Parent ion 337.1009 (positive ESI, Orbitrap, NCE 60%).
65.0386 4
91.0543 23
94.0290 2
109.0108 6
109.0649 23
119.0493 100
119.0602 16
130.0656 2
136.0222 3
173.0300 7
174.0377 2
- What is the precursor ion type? [M+H]+
- Formula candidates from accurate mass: C10H18FN6O2PS (+0.8 ppm), C19H16N2O2S (+1.1 ppm), C14H17ClN6S (+3.7 ppm); 46 CHNOPSFCl formulas within 5 ppm
- Provide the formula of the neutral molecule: C19H16N2O2S
- Deduced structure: Cc1cccc(C(=O)N2N=C(c3ccco3)CC2c2cccs2)c1
